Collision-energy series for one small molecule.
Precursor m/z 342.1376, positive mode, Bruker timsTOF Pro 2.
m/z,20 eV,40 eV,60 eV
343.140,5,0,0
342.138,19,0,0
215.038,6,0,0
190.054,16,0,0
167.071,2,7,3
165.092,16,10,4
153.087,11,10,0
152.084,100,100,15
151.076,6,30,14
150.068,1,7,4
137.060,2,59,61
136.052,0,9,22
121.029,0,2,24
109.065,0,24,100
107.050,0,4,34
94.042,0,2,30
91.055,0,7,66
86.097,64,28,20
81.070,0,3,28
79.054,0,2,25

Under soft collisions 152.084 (C9H12O2+) leads; under hard collisions 109.065 (C7H9O+) leads.
1. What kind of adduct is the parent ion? [M+H]+
2. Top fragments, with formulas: 190.054 C7H12NO3S+, 152.084 C9H12O2+, 151.076 C9H11O2+, 137.060 C8H9O2+, 136.052 C8H8O2+, 109.065 C7H9O+, 107.050 C7H7O+, 94.042 C6H6O+
3. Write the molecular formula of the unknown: C16H23NO5S
4. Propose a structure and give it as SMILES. CCN(C(=O)CS(=O)(=O)c1cc(OC)c(OC)cc1C)C1CC1
